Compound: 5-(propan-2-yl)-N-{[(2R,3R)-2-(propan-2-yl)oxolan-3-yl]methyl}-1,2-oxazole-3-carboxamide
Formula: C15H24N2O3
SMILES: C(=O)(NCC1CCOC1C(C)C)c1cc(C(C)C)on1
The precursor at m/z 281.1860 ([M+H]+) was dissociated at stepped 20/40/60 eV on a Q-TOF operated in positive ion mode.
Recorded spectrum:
m/z 79.0548 (36) [C6H7+] 81.0704 (76) [C6H9+] 83.0861 (71) [C6H11+] 94.0655 (20) [C6H8N+] 97.1017 (22) [C7H13+] 109.1018 (398) [C8H13+] 124.0761 (36) [C7H10NO+] 127.1123 (137) [C8H15O+] 138.0556 (1000) [C7H8NO2+] 139.0872 (39) [C7H11N2O+] 155.0819 (421) [C7H11N2O2+] 167.0820 (409) [C8H11N2O2+] 207.1137 (33) [C11H15N2O2+] 251.1760 (47) [C14H23N2O2+] 263.1761 (371) [C15H23N2O2+] 281.1871 (232) [C15H25N2O3+].
Ion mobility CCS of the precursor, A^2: 169.1
